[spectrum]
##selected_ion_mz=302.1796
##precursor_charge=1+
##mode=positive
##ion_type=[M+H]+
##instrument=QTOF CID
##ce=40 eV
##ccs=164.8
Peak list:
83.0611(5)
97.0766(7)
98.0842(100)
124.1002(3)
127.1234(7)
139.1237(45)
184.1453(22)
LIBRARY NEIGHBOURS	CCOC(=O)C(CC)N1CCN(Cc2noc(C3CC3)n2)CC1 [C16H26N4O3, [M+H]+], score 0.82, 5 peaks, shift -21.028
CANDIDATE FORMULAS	C15H25ClFN3 (+0.7 ppm), C13H21F2N5O (+3.0 ppm), C12H26ClF2N3O (-3.1 ppm), C16H20FN5 (+6.8 ppm); 12 CHNOPSFCl formulas within 10 ppm
FORMULA	C13H21F2N5O
FRAGMENTS	184.1453 C9H18N3O+, 139.1237 C8H15N2+, 127.1234 C7H15N2+, 98.0842 C5H10N2+, 97.0766 C5H9N2+, 83.0611 C4H7N2+
SMILES	CCC(C(N)=O)N1CCN(Cc2nccn2C(F)F)CC1
